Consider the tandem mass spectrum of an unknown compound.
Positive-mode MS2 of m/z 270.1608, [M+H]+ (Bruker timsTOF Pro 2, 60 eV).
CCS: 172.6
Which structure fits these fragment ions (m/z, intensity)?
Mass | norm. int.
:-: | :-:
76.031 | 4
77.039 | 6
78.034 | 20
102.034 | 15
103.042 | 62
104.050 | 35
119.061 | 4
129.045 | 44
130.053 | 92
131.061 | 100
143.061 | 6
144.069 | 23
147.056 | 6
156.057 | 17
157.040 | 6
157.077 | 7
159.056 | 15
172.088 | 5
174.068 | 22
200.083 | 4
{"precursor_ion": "C16H20N3O+", "formula": "C16H19N3O", "groups": "amide, pyridine", "smiles": "c1nccc2nccc(C(=O)NCCC3CCCC3)c12"}
